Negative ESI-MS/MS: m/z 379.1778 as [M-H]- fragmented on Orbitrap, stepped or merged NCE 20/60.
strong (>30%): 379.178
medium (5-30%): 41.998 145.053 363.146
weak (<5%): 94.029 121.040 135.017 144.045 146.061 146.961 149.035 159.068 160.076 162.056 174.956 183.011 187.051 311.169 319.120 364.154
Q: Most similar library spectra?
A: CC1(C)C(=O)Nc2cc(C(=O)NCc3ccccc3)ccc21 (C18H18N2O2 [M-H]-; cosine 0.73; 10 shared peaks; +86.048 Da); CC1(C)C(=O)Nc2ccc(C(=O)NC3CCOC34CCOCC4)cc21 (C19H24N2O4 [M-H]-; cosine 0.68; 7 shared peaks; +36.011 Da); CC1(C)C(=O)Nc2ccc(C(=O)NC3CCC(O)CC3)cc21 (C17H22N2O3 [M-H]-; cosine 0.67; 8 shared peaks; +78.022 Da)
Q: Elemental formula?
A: C21H24N4O3
Q: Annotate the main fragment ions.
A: 364.154 C20H20N4O3-, 363.146 C20H19N4O3-, 160.076 C10H10NO-, 144.045 C9H6NO-, 41.998 CNO-
Q: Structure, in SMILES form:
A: CC1(C)C(=O)Nc2cc(C(=O)NCc3cccc(N4CCOCC4)n3)ccc21
Q: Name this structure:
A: 3,3-dimethyl-N-{[6-(morpholin-4-yl)pyridin-2-yl]methyl}-2-oxo-2,3-dihydro-1H-indole-6-carboxamide
